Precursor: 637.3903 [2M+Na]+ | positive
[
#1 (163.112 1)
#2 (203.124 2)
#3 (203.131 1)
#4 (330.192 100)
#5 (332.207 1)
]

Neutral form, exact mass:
307.2008
Give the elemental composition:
C15H25N5O2
Structure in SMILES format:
C(O)(CNC(=O)NC1CCCN(c2cnn(C)c2)C1)C1CC1
Instrument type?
Bruker timsTOF Pro 2
CE:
stepped 20/40/60 eV
Collision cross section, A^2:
239.7
